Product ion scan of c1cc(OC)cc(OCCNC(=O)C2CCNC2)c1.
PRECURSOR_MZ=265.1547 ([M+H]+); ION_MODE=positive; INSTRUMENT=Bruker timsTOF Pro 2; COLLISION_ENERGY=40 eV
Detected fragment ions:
above 30% of base peak: 70.066 98.061 112.076 125.060
5-30%: 68.050 69.034 70.030 84.082 91.055 121.065 123.081 137.060 141.103 151.076 236.128
below 5%: 72.045 77.039 80.050 108.057 123.092
CCS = 164.2
